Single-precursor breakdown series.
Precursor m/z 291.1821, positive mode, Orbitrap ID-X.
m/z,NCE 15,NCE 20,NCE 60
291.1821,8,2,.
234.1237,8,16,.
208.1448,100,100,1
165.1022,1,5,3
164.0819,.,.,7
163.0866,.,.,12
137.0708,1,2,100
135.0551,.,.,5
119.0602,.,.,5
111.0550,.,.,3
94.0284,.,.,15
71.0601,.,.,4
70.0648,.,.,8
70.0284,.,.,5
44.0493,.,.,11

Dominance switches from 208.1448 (C11H18N3O+) to 137.0708 (C7H9N2O+) across the collision energy range.
{"adduct": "[M+H]+", "fragments": "234.1237 C12H16N3O2+; 208.1448 C11H18N3O+; 163.0866 C9H11N2O+; 137.0708 C7H9N2O+; 94.0284 C5H4NO+; 44.0493 C2H6N+", "formula": "C15H22N4O2", "smiles": "CCOc1cccc(N2CCN(C(=O)NC3CC3)CC2)n1"}
